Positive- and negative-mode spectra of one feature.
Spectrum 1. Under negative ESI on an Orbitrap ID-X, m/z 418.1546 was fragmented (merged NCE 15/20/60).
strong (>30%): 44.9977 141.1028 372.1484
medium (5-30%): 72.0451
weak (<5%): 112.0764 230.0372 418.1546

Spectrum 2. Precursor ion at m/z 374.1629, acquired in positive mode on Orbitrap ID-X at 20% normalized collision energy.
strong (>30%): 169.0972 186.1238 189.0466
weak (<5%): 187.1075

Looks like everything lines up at 373.1564 from 418.1546 as [M+HCOO]-, 373.1556 from 374.1629 as [M+H]+ neutral.
Formula	C20H24ClN3O2
Fragments	from the [M+HCOO]- precursor, 372.1484 C20H23ClN3O2-, 230.0372 C13H9ClNO-, 141.1028 C7H13N2O-, 72.0451 C3H6NO-
Smiles	CNC(=O)C1CCCN(C(=O)NC(C)c2ccc(Cl)c3ccccc23)C1
